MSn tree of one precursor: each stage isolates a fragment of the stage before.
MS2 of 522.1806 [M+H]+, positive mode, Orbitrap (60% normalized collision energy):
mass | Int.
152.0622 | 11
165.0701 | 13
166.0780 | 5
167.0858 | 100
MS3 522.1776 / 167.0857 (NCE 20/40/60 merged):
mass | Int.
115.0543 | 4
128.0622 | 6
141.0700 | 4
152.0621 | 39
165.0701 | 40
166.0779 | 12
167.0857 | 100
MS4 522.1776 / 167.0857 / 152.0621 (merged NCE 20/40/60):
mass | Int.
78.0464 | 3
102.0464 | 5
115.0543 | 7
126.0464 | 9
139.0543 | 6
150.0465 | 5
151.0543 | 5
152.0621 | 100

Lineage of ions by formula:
C28H29ClN3O5+, minus C15H18ClN3O5 gives C13H11+, minus CH3 gives C12H8+
Q: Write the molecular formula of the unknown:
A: C28H28ClN3O5
Q: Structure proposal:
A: O=C(COCC(=O)N1CCN(C(c2ccccc2)c2ccccc2)CC1)Nc1ccc(Cl)cc1C(=O)O
